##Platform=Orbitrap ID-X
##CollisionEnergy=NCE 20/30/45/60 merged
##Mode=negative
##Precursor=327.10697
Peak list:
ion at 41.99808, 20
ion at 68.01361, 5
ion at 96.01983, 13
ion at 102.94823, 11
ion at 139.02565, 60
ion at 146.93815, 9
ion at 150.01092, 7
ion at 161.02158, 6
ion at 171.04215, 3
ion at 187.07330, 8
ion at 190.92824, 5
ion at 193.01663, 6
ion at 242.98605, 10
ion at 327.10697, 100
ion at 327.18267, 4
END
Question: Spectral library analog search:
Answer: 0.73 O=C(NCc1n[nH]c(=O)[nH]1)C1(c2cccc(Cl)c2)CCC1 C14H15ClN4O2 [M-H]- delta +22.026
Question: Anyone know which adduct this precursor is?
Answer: [M-H]-
Question: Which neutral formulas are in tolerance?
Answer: C12H20N6OS2 (+0.7 ppm), C14H15F3N4O2 (-1.4 ppm), C13H19F3O6 (+2.7 ppm), C17H22F2S2 (+3.5 ppm), C10H25N4O2PS2 (-4.3 ppm); 31 CHNOPSFCl formulas within 5 ppm
Question: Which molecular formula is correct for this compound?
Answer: C14H15F3N4O2
Question: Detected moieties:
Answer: amide; benzene ring; trifluoromethyl
Question: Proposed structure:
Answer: CC(C)(C(=O)NCc1n[nH]c(=O)[nH]1)c1cccc(C(F)(F)F)c1
